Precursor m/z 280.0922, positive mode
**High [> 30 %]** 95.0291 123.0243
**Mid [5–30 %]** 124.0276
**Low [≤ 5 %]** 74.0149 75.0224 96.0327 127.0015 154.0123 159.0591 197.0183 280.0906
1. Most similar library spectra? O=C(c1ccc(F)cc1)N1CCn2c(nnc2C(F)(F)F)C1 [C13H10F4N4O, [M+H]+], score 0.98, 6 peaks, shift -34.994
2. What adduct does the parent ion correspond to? [M+H]+
3. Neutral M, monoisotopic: 279.0842
4. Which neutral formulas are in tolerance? C10H15F2N3O2S (-1.4 ppm), C13H14FN3OS (+2.7 ppm), C10H12F3N3O3 (+6.6 ppm); 32 CHNOPSFCl formulas within 10 ppm
5. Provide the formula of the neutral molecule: C13H14FN3OS
6. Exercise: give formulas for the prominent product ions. 123.0243 C7H4FO+; 95.0291 C6H4F+; 75.0224 C6H3+
7. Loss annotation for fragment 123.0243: C6H11N3S
8. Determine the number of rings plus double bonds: 8
9. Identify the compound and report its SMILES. CC(C)(C)c1nsc(NC(=O)c2cccc(F)c2)n1
10. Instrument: Bruker timsTOF Pro 2
11. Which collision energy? 40 eV
12. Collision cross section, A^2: 165.1
